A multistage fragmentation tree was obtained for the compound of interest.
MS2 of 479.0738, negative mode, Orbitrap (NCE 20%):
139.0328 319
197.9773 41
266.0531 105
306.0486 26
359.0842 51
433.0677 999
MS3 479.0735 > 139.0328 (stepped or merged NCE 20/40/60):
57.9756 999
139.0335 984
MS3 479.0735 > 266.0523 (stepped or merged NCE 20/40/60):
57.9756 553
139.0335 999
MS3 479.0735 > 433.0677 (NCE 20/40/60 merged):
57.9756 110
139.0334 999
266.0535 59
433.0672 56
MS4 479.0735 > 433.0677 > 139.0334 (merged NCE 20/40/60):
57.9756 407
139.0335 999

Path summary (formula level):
C19H20ClN6O3S2- -(C13H13ClN4O3S)-> C6H7N2S-
C19H20ClN6O3S2- -(CH2O2)-> C18H18ClN6OS2- -(C12H11ClN4OS)-> C6H7N2S-
Question: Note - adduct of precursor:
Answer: [M+HCOO]-
Question: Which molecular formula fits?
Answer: C18H19ClN6OS2
Question: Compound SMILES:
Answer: Cc1cc(C)nc(SCc2nnc(SCC(=O)Nc3cccc(Cl)c3)n2C)n1
